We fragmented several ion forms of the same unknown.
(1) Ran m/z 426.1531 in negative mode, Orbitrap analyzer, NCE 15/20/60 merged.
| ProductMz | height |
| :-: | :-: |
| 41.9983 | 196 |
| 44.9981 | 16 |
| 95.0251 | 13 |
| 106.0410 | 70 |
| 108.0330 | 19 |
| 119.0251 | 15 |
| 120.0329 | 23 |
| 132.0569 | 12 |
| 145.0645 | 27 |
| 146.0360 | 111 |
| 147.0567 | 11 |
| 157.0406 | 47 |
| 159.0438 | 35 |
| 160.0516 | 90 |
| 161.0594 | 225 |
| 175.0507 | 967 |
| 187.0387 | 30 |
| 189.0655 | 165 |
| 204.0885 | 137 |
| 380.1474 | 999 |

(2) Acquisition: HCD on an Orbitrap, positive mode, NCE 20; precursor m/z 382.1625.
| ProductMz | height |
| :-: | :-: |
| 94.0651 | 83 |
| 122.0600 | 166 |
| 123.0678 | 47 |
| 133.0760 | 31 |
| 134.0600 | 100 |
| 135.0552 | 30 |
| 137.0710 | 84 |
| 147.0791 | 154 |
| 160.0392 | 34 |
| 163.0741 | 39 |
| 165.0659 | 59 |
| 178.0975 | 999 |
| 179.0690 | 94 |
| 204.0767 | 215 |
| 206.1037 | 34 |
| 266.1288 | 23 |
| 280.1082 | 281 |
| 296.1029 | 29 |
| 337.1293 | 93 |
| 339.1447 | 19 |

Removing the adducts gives 381.1549 from 426.1531 as [M+HCOO]-; 381.1552 from 382.1625 as [M+H]+.
1. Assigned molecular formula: C18H19N7O3
2. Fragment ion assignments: from the [M+HCOO]- precursor, 380.1474 C18H18N7O3-, 204.0885 C9H10N5O-, 189.0655 C8H7N5O-, 175.0507 C9H7N2O2-, 41.9983 CNO-
3. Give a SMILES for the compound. COc1ccc(NC(=O)NCc2cccc(C(N)=O)c2)cc1-n1nnnc1C
